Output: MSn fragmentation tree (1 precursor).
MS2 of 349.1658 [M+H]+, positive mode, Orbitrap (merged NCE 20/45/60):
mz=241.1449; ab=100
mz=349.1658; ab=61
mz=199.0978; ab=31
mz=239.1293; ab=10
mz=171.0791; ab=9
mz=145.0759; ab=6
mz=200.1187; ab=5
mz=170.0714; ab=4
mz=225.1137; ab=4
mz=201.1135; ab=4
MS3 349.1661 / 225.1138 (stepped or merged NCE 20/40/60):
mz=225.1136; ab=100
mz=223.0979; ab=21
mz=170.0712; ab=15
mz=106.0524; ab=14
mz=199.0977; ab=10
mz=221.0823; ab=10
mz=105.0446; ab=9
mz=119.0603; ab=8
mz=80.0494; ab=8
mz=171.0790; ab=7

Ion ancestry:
C20H21N4O2+, minus C7H8O2 gives C13H13N4+
{"formula": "C20H20N4O2", "smiles": "Cc1cc(N(C)CC2COc3ccccc3O2)nc(-c2cccnc2)n1"}
